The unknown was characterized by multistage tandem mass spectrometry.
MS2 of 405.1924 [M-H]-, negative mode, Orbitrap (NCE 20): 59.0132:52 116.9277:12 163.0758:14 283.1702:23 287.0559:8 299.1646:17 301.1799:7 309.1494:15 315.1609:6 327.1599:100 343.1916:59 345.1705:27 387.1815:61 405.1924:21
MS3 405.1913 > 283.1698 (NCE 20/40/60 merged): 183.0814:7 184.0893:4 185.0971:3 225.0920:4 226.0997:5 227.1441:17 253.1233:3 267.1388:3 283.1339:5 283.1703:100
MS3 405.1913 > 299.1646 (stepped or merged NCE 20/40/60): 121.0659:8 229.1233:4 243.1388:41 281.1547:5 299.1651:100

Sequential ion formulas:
C22H29O7- -(C3H6O5)-> C19H23O2-
C22H29O7- -(C3H6O4)-> C19H23O3-
Question: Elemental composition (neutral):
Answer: C22H30O7
Question: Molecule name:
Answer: Lasiokaurin
Question: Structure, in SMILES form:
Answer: C=C1C(=O)C23C(O)C1CCC2C12COC3(O)C(O)C1C(C)(C)CCC2OC(C)=O
